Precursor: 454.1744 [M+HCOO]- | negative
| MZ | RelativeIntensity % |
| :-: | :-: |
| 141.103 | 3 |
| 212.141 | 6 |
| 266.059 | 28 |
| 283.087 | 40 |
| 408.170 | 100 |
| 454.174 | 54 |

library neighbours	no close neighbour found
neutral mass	409.1768
formula	C20H28ClN3O4
neutral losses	CH2O2 (formic acid from the adduct) to 408.170
name	N-[2-(8-chloro-2,3-dihydro-1,4-benzodioxin-6-yl)ethyl]-3-[(cyclohexylcarbamoyl)amino]propanamide
smiles	O=C(CCNC(=O)NC1CCCCC1)NCCc1cc(Cl)c2c(c1)OCCO2
instrument	Bruker timsTOF Pro 2
collision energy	20 eV
ccs	203.3
